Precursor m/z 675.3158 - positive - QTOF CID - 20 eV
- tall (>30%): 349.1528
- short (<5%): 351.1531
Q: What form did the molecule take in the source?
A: [2M+Na]+
Q: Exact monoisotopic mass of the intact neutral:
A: 326.1630
Q: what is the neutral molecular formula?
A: C19H22N2O3
